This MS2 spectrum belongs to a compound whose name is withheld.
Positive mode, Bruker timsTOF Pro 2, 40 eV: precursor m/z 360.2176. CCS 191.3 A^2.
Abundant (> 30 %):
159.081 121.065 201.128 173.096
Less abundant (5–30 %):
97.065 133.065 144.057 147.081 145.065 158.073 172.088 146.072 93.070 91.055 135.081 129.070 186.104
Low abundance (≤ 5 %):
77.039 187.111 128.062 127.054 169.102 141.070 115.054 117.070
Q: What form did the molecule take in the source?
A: [M+H]+
Q: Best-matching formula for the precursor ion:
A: C21H30NO4+
Q: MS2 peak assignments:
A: 201.128 C14H17O+, 173.096 C12H13O+, 159.081 C11H11O+, 121.065 C8H9O+, 97.065 C6H9O+
Q: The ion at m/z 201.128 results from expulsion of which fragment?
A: C7H13NO3
Q: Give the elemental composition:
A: C21H29NO4
Q: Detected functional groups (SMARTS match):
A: amide; alcohol; methoxy; benzene ring
Q: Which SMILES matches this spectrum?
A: COc1ccc(C2(C(=O)NCC3(O)CCOC3C)CC3(CCC3)C2)cc1
Q: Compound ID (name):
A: N-[(3-hydroxy-2-methyloxolan-3-yl)methyl]-2-(4-methoxyphenyl)spiro[3.3]heptane-2-carboxamide
